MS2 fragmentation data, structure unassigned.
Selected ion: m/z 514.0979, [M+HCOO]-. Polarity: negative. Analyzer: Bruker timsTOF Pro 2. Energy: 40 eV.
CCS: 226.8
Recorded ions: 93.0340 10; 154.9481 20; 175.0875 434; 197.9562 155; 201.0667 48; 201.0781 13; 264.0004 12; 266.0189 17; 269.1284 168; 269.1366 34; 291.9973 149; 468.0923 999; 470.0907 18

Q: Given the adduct [M+HCOO]-, what is the neutral mass? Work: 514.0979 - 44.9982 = 469.0997 Da.
The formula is C23H24BrN3O3 (-0.9 ppm, RDBE 13).
Proposed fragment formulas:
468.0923 C23H23BrN3O3-, loss of formic acid from the adduct (CH2O2)
291.9973 C13H11BrNO2-, loss of C11H14N2O3
269.1284 C16H17N2O2-, loss of C8H8BrNO3
197.9562 C7H5BrNO-, loss of C17H20N2O4
175.0875 C10H11N2O-, loss of C14H14BrNO4
Pieces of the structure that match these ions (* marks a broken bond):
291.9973 *C(=O)C1CCN(C(=O)c2ccc(Br)cc2)CC1
269.1284 *CCC(CC*)C(=O)Nc1cccc(C(=O)NC2CC2)c1
197.9562 *N(*)C(=O)c1ccc(Br)cc1
175.0875 *Nc1cccc(C(=O)NC2CC2)c1
These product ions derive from c1cc(NC(=O)C2CCN(C(=O)c3ccc(Br)cc3)CC2)cc(C(=O)NC2CC2)c1, molecular formula C23H24BrN3O3.
